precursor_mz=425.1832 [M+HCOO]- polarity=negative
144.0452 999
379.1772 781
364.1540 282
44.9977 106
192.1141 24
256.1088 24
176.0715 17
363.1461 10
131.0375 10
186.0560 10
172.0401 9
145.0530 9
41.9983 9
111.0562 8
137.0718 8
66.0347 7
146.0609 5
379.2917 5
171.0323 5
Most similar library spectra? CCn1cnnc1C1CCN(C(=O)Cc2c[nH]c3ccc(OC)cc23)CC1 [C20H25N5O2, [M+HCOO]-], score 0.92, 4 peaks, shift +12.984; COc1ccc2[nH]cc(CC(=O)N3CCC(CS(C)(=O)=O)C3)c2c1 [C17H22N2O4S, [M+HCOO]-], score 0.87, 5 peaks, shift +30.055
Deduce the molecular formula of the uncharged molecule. C21H24N4O3
IHD? 12
Structure, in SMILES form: C1CN(C(=O)c2cccn2C)CCN1C(=O)Cc1c[nH]c2ccc(OC)cc12
Which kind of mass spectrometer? Orbitrap ID-X, MSn scans merged into one pseudo-MS2
Energy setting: merged NCE 15/20/40/60
